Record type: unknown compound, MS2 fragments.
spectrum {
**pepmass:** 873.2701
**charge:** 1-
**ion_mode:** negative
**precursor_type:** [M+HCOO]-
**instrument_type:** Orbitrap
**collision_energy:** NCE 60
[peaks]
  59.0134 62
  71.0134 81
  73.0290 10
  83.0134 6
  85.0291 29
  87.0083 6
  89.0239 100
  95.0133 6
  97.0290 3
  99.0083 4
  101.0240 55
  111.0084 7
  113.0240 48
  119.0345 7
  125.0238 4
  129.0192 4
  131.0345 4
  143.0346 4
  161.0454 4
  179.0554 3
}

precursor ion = C31H53O28-
fragments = 119.0345 C4H7O4-, 113.0240 C5H5O3-, 101.0240 C4H5O3-, 89.0239 C3H5O3-, 85.0291 C4H5O2-, 73.0290 C3H5O2-, 71.0134 C3H3O2-, 59.0134 C2H3O2-
formula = C30H52O26
rdbe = 5
class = Carbohydrates and carbohydrate conjugates
name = 1F-Fructofuranosylnystose
smiles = OCC1OC(OC2(COC3(COC4(COC5(CO)OC(CO)C(O)C5O)OC(CO)C(O)C4O)OC(CO)C(O)C3O)OC(CO)C(O)C2O)C(O)C(O)C1O
